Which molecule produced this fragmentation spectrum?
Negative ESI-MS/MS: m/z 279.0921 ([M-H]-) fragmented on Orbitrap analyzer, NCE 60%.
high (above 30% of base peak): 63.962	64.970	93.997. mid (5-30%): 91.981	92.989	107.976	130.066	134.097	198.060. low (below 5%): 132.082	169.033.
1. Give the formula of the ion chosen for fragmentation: C12H15N4O2S-
2. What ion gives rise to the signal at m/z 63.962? O2S-
3. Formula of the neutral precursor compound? C12H16N4O2S
4. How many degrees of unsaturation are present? 7
5. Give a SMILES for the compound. Cc1ccc(S(=O)(=O)N(C)Cc2ncn[nH]2)c(C)c1
